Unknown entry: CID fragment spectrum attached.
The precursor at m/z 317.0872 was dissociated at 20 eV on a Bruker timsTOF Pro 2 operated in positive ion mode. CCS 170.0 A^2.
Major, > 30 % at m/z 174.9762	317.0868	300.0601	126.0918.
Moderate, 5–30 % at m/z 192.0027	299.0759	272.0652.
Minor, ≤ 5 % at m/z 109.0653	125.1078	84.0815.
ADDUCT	[M+H]+
FORMULA	C14H15ClF2N2O2
SMILES	CC1(C)NC(=O)CCC1NC(=O)c1cc(F)c(Cl)cc1F
